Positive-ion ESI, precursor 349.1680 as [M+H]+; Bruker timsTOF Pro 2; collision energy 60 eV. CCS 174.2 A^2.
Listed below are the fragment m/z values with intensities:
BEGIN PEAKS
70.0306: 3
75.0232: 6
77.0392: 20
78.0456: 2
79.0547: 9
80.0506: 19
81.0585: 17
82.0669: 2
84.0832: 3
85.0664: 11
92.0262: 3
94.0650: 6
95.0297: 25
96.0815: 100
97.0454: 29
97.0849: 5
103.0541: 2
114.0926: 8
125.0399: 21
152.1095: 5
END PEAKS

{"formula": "C17H21FN4O3", "smiles": "C(=O)(CCOc1ccccc1F)N1CCCC(O)(Cn2ccnn2)C1"}
